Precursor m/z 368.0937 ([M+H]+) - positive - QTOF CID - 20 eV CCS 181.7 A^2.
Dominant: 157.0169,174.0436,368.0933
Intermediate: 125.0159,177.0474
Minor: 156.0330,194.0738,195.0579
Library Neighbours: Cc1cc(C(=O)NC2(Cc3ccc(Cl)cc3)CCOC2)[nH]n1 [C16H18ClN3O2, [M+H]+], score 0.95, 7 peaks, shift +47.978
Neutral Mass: 367.0854
Formula: C17H19Cl2N3O2
Precursor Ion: C17H20Cl2N3O2+
Fragments: 195.0579 C11H12ClO+, 177.0474 C11H10Cl+, 174.0436 C6H9ClN3O+, 157.0169 C6H6ClN2O+, 125.0159 C7H6Cl+
Diagnostic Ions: 125.0159 = chlorobenzyl
Groups: amide; benzene ring; pyrazole; aryl chloride
Smiles: Cc1c(Cl)c(C(=O)NC2(Cc3ccc(Cl)cc3)CCOC2)nn1C
